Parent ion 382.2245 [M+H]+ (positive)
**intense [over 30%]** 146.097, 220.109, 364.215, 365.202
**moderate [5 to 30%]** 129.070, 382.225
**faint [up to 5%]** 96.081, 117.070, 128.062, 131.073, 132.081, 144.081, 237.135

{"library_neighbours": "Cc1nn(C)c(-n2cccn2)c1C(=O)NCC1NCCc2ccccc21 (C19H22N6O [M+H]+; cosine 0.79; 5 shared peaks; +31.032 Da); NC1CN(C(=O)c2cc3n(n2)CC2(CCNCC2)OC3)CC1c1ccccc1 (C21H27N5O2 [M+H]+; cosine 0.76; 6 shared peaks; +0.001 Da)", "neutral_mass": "381.2165", "candidate_formulas": "C21H27N5O2 (+2.0 ppm), C19H32N3O3P (-2.4 ppm), C15H32FN5O3S (-9.9 ppm); 36 CHNOPSFCl formulas within 10 ppm", "formula": "C21H27N5O2", "fragments": "365.202 C21H25N4O2+; 364.215 C21H26N5O+; 220.109 C11H14N3O2+; 146.097 C10H12N+; 129.070 C10H9+", "neutral_losses": "H3N (ammonia) to 365.202; H2O (water) to 364.215", "smiles": "O=C(NCC1NCCc2ccccc21)c1cc2n(n1)CC1(CCNCC1)OC2", "instrument": "Bruker timsTOF Pro 2", "collision_energy": "40 eV", "ccs": "201.1"}
